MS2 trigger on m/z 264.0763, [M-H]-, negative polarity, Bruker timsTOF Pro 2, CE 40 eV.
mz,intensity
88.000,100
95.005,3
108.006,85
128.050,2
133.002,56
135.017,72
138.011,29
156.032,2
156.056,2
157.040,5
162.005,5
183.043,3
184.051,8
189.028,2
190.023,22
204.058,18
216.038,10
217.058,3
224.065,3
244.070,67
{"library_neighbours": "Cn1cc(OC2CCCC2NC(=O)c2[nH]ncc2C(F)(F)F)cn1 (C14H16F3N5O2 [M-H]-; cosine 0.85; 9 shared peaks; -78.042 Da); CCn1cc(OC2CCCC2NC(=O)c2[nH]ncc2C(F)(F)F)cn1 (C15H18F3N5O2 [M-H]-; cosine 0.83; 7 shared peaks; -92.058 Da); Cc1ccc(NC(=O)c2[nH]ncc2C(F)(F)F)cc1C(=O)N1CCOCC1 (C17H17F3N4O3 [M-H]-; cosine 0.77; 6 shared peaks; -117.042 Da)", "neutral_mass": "265.0838", "candidate_formulas": "C10H11F4N3O (-0.9 ppm), C9H16ClN3O4 (+2.4 ppm), C13H10F3N3 (+3.4 ppm), C15H11N3O2 (-5.8 ppm), C7H13ClFN7O (-6.9 ppm); 22 CHNOPSFCl formulas within 10 ppm", "formula": "C10H11F4N3O", "fragments": "244.070 C10H9F3N3O-, 190.023 C6H3F3N3O-, 138.011 C5HFN3O-, 135.017 C4H2F3N2-, 133.002 C4F3N2-", "smiles": "O=C(c1[nH]ncc1C(F)(F)F)N1CCC(F)CC1"}
